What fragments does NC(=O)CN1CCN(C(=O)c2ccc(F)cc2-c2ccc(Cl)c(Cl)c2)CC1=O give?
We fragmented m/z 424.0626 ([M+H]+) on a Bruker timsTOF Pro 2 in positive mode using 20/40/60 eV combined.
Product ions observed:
203.007 <4>
204.014 <18>
231.002 <5>
232.009 <27>
266.978 <100>
351.047 <18>
379.042 <16>
407.036 <16>
